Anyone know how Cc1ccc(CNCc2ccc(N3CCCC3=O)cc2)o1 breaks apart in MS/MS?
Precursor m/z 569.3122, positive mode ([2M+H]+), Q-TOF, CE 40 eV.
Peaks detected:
s (30-100%) at m/z 174.092 / 95.049.
m (5-30%) at m/z 191.117.
w (0-5%) at m/z 175.090 / 256.134.
